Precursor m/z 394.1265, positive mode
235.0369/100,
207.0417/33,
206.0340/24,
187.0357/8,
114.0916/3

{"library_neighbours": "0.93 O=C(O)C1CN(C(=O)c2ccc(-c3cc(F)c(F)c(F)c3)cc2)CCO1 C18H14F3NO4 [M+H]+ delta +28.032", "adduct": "[M+H]+", "candidate_formulas": "C20H18F3NO4 (+1.1 ppm), C10H16F5N7O4 (+2.1 ppm), C14H27F3NO2PS2 (+4.9 ppm), C16H20F4N3O2P (-9.4 ppm); 138 CHNOPSFCl formulas within 10 ppm", "formula": "C20H18F3NO4", "fragments": "235.0369 C13H6F3O+; 207.0417 C12H6F3+; 206.0340 C12H5F3+; 187.0357 C12H5F2+", "smiles": "O=C(O)CN(C(=O)c1ccc(-c2cc(F)c(F)c(F)c2)cc1)C1CCOCC1", "instrument": "Bruker timsTOF Pro 2", "collision_energy": "stepped 20/40/60 eV", "ccs": "193.1"}
